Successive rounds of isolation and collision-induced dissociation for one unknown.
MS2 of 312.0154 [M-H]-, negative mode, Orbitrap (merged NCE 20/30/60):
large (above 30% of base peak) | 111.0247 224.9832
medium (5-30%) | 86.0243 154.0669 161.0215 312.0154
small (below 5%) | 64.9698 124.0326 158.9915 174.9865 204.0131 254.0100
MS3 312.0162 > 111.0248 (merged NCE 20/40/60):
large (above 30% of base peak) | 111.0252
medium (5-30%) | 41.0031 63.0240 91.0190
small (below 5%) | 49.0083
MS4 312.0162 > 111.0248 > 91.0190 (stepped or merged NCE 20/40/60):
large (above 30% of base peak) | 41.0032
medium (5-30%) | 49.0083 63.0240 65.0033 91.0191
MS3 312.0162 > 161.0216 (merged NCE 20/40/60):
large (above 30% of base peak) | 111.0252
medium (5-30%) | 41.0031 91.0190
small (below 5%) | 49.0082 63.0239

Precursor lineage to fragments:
C10H9F3NO5S- -(C4H5F2NO4S)-> C6H4FO- -(FH)-> C6H3O-
C10H9F3NO5S- -(C3H5NO4S)-> C7H4F3O-
Question: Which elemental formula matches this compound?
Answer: C10H10F3NO5S
Question: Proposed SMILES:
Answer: CN(CC(=O)O)S(=O)(=O)c1cc(F)ccc1OC(F)F
